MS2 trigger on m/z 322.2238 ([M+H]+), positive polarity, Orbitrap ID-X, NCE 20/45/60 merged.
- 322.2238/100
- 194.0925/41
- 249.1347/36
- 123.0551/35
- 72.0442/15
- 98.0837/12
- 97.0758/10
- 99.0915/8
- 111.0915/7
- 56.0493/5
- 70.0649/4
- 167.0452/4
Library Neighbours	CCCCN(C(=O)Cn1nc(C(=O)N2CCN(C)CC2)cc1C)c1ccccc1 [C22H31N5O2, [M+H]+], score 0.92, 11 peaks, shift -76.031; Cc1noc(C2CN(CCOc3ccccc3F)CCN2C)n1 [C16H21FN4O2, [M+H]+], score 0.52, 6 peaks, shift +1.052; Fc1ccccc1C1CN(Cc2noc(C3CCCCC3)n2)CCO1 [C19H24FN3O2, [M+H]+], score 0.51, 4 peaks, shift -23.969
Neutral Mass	321.2165
Formula	C16H27N5O2
Precursor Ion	C16H28N5O2+
Smiles	Cc1cc(C(=O)N2CCN(C)CC2)nn1CC(=O)NCC(C)C
